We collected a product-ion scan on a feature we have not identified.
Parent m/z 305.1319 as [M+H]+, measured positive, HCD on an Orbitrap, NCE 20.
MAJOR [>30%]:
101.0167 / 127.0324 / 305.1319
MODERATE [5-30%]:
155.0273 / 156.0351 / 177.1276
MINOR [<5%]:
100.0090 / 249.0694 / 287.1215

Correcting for [M+H]+, the parent compound comes out at 305.1319 - 1.0073 = 304.1246 Da.
For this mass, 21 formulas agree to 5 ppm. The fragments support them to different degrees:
C16H20N2O2S +0.2 ppm, 100%
C11H21ClN6S +3.1 ppm, 82%
C13H21FN2O3S -3.5 ppm, 96%
Fragment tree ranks C16H20N2O2S first (+0.2 ppm, RDBE 8).
Assigned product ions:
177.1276 C12H17O+, loss of C4H4N2OS
156.0351 C6H8N2OS+, loss of C10H13O
155.0273 C6H7N2OS+, loss of C10H14O
127.0324 C5H7N2S+, loss of C11H14O2
101.0167 C3H5N2S+, loss of C13H16O2
Annotation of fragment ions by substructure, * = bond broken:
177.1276 *C(C)Oc1ccc(C(C)(C)C)cc1
156.0351 *C(C)C(=O)Nc1nccs1
155.0273 *C(C)C(=O)Nc1nccs1
101.0167 *Nc1nccs1
The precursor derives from 2-(4-tert-butylphenoxy)-N-(1,3-thiazol-2-yl)propanamide (C16H20N2O2S), SMILES CC(Oc1ccc(C(C)(C)C)cc1)C(=O)Nc1nccs1.
